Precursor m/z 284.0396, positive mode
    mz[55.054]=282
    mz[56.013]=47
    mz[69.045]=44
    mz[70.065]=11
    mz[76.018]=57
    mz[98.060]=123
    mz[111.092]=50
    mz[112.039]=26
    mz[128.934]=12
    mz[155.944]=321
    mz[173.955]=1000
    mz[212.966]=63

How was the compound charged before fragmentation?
[M+H]+
Formula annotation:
C11H14BrN3O
Elemental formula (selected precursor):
C11H15BrN3O+
Major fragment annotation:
212.966 C7H6BrN2O+, 155.944 C5H3BrN+, 111.092 C6H11N2+, 98.060 C5H8NO+, 76.018 C5H2N+, 69.045 C3H5N2+, 56.013 C2H2NO+, 55.054 C4H7+
Functional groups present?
urea, pyridine, pyrrolidine, aryl bromide
2D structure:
c1(Br)ccc(N(C)C(=O)N2CCCC2)nc1
Which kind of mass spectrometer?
Orbitrap ID-X
Collision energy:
NCE 60
